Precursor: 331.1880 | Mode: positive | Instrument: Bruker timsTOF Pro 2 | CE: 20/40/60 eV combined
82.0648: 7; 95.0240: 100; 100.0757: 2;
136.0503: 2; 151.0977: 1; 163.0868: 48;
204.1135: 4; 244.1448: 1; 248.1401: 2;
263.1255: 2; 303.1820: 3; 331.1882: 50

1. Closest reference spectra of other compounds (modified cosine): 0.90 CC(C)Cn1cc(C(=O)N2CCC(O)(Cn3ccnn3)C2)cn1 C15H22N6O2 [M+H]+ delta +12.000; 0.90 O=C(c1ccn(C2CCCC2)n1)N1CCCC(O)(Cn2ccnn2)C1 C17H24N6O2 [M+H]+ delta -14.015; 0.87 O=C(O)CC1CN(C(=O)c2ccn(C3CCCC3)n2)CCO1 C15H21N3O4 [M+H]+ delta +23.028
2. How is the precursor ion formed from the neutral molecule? [M+H]+
3. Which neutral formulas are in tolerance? C16H22N6O2 (+0.9 ppm), C11H25F3N6S (-1.9 ppm), C14H21F3N6 (+8.3 ppm); 34 CHNOPSFCl formulas within 10 ppm
4. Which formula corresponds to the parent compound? C16H22N6O2
5. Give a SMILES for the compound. O=C(c1ccn(C2CCCC2)n1)N1CCC(O)(Cn2ccnn2)C1
